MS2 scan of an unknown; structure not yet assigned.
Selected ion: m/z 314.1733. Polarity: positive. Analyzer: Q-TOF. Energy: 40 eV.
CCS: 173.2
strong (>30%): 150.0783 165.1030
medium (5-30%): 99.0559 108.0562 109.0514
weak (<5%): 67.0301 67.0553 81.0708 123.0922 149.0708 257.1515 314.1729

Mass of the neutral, [M+H]+ basis: 314.1733 - 1.0073 = 313.1660 Da
The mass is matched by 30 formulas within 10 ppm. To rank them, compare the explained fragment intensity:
C12H20FN7O2 -0.7 ppm, 100%
C13H24N5O2P -2.4 ppm, 100%
C14H24ClN5O -2.9 ppm, 100%
C15H19N7O +2.9 ppm, 100%
C14H23N3O5 +7.2 ppm, 100%
Spectrum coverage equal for C15H19N7O and C14H23N3O5. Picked C15H19N7O, +2.9 ppm, RDBE 10.
My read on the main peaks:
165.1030 C9H13N2O+, loss of C6H7N5
150.0783 C6H8N5+, loss of C9H12N2O
99.0559 C4H7N2O+, loss of C11H13N5
67.0553 C5H7+, loss of C10H13N7O
The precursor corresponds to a C15H19N7O species with structure o1c(C)nnc1CC1CCC(Nc2cc(C)nc3ncnn23)C1.
